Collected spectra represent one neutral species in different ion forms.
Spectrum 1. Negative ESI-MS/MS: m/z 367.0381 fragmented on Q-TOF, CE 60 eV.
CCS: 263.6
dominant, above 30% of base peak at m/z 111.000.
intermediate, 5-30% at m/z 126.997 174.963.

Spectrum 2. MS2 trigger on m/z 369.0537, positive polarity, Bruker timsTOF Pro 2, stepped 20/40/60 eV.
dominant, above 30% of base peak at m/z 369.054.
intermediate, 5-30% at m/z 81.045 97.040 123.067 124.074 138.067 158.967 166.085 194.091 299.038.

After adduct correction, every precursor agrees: 368.0454 from 367.0381 as [M-H]-; 368.0464 from 369.0537 as [M+H]+.
- Based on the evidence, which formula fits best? C13H13ClN6O3S
- Which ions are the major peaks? from the [M+H]+ precursor, 158.967 C6H4ClOS+; 97.040 C4H5N2O+; 81.045 C4H5N2+
- Can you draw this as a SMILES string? Cc1nc(Cn2nnc(NS(=O)(=O)c3ccc(Cl)cc3)c2C)no1
- Compound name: 4-chloro-N-{5-methyl-1-[(5-methyl-1,2,4-oxadiazol-3-yl)methyl]-1H-1,2,3-triazol-4-yl}benzene-1-sulfonamide
